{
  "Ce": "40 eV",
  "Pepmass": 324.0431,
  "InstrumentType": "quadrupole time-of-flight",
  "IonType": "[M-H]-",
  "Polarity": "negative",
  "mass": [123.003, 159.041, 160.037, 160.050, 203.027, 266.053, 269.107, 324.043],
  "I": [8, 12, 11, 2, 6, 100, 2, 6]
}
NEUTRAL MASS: 325.0497
FORMULA: C14H10F3N3OS
GROUPS: aniline nitrogen; benzene ring; thiazole; pyrimidine; trifluoromethyl
SMILES: O=c1cc(CNc2ccc(C(F)(F)F)cc2)nc2sccn12
